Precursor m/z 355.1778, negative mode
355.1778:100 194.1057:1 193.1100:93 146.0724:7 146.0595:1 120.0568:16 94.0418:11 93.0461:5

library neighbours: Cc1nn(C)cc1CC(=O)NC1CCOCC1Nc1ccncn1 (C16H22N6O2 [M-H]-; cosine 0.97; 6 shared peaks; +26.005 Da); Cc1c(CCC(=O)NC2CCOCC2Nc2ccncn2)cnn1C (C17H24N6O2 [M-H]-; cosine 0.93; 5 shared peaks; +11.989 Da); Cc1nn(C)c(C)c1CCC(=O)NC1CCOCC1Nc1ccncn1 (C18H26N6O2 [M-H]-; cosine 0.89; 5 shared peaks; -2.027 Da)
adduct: [M-H]-
candidate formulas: C19H24N4O3 (+0.7 ppm), C10H29N8O2PS (-5.9 ppm), C16H28N4O3S (-8.8 ppm), C17H34Cl2O3 (-9.6 ppm); 51 CHNOPSFCl formulas within 10 ppm
formula: C19H24N4O3
rdbe: 10
smiles: COc1ccccc1CCC(=O)NC1CCOCC1Nc1ccncn1
instrument: Bruker timsTOF Pro 2
collision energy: 20/40/60 eV combined
ccs: 185.6
